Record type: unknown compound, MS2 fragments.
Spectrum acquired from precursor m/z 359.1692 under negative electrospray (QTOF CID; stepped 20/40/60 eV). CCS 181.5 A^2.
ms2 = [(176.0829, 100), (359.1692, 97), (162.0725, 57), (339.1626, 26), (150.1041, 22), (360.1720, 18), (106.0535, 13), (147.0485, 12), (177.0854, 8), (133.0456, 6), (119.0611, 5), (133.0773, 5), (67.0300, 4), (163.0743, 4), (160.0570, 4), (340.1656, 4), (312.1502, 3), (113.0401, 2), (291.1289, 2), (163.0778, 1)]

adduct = [M-H]-
formula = C19H22F2N4O
smiles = O=C(NCC1(c2ccc(F)cc2F)CC1)N1CCCCC1c1cn[nH]c1
